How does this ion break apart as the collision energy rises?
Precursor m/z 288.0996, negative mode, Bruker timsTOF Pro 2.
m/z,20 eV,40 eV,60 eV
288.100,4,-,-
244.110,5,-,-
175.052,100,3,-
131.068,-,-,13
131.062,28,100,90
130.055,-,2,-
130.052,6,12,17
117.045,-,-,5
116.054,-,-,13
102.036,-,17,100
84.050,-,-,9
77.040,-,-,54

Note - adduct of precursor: [M-H]-. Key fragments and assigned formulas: 131.062 C8H7N2-, 130.052 C5H8NO3-, 102.036 C7H4N-. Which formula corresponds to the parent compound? C14H15N3O4. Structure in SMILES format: C(C(=O)N1CCOCC1C(=O)O)n1ncc2ccccc21. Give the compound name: 4-[2-(1H-indazol-1-yl)acetyl]morpholine-3-carboxylic acid.
